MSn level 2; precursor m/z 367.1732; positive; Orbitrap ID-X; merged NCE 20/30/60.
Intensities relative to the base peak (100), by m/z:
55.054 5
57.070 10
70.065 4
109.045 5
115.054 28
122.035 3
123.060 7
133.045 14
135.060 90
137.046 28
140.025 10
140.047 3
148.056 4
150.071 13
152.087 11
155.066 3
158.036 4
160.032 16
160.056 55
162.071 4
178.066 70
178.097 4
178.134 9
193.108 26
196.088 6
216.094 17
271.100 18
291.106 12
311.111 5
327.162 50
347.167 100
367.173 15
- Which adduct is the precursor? [M+H]+
- Exact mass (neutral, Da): 366.1667
- Parent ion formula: C18H22F3N4O+
- Main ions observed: 347.167 C18H21F2N4O+, 327.162 C18H20FN4O+, 271.100 C14H12FN4O+, 193.108 C9H13N4O+, 178.066 C10H9FNO+, 160.056 C10H7FN+, 135.060 C9H8F+, 115.054 C9H7+
- Assignment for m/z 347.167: C18H21F2N4O+
- Which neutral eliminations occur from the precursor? FH (hydrogen fluoride) to 347.167
- Chemical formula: C18H21F3N4O
- RDBE: 9
- Which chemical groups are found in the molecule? urea, benzene ring, pyrazole, aryl fluoride
- SMILES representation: CC(C)Cn1ncc(NC(=O)N2CCc3cc(F)ccc3C2)c1C(F)F
